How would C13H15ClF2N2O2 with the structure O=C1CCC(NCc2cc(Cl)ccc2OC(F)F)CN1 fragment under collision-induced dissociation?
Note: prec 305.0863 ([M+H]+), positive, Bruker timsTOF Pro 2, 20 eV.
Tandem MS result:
191.008 999 C8H6ClF2O+
265.074 497 C13H14ClN2O2+
125.071 204 C6H9N2O+
288.060 204 C13H13ClF2NO2+
168.022 144
305.087 102 C13H16ClF2N2O2+
98.060 70 C5H8NO+
143.006 59 C7H5ClF+
285.081 41 C13H15ClFN2O2+
125.016 34
141.011 32
CCS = 182.6
